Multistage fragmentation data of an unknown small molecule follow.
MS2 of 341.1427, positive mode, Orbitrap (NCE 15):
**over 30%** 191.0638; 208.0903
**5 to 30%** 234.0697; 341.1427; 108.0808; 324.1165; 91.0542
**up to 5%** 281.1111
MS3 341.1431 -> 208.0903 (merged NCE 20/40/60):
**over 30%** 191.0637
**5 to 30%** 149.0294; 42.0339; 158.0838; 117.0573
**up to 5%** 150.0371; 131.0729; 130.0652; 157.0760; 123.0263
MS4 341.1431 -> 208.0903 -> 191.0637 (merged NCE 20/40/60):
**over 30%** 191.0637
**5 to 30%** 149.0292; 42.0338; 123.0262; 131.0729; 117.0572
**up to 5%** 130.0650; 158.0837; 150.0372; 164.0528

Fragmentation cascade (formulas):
C18H21N4OS+ -(C8H7NO)-> C10H14N3S+ -(H3N)-> C10H11N2S+
How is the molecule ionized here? [M+H]+. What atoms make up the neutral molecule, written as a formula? C18H20N4OS. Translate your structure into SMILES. Cn1cc(-c2ccc(CCNC(=O)NCc3ccccc3)s2)cn1.
